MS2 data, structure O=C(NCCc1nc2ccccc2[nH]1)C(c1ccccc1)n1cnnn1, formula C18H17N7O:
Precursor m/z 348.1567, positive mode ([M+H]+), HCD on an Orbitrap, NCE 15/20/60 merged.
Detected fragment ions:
x = [79.0538, 91.0538, 92.0491, 106.0649, 132.0678, 145.0759, 149.0710, 172.0870]
intensity = [0.13, 0.17, 0.13, 0.45, 0.23, 1.00, 0.16, 0.64]
assignment = ["C6H7+", "C7H7+", "", "C7H8N+", "C8H8N2+", "C9H9N2+", "", "C10H10N3+"]
